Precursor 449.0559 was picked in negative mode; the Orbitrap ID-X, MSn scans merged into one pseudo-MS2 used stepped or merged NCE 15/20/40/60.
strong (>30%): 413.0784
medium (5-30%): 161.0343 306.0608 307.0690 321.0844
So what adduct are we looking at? [M+Cl]-
Suggest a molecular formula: C18H17F3N2O4S
What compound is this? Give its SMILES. COc1ccc(N2CCCS2(=O)=O)cc1NC(=O)c1cccc(C(F)(F)F)c1
